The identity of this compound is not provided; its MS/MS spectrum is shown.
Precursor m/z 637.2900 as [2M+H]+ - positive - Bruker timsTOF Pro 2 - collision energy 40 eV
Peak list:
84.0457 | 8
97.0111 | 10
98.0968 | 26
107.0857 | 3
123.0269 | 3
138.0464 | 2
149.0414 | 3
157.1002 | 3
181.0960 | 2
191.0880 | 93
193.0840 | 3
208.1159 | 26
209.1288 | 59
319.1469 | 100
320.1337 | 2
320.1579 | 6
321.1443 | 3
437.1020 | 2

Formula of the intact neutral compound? C17H22N2O2S. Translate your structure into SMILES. O=C1CCC(C(=O)N2CCCCCC2C=Cc2cccs2)N1.
